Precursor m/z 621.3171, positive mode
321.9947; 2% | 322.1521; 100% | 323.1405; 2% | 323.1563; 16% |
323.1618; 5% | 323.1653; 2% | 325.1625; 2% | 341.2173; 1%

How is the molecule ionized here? [2M+Na]+. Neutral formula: C17H21N3O2. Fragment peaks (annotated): 322.1521 C17H21N3NaO2+. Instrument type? Bruker timsTOF Pro 2. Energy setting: 20 eV. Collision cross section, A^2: 253.9.
